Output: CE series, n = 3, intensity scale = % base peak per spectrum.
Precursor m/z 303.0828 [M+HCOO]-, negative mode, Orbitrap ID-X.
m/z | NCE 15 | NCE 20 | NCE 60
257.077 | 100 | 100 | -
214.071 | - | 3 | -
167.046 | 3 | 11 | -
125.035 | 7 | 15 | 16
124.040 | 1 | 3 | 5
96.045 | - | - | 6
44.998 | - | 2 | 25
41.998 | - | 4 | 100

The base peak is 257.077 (C10H13N2O6-) when the collision energy is low and 41.998 (CNO-) when it is high.
FRAGMENTS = 257.077 C10H13N2O6-; 167.046 C7H7N2O3-; 125.035 C5H5N2O2-; 41.998 CNO-
FORMULA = C10H14N2O6
CLASS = Nucleosides, nucleotides, and analogues > Pyrimidine nucleosides
SMILES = Cc1cn(C2OC(CO)C(O)C2O)c(=O)[nH]c1=O
NAME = 5-Methyluridine
REPORTED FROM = Ctenodiscus crispatus
